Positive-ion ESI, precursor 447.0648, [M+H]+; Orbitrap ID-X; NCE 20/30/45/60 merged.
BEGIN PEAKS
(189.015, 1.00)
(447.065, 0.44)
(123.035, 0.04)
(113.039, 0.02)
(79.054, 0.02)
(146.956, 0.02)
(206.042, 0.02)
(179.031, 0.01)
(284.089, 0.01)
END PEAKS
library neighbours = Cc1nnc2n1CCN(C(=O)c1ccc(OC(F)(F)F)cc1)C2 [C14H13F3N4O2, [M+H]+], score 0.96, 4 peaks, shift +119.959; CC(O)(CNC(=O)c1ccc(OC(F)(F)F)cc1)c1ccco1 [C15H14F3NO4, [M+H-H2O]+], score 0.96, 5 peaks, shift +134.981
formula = C18H17F3N2O4S2
groups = amide; sulfonamide; benzene ring; piperidine; pyrrolidine; thiophene; trifluoromethyl
smiles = O=C(c1ccc(OC(F)(F)F)cc1)N1CC2CC1CC2NS(=O)(=O)c1cccs1
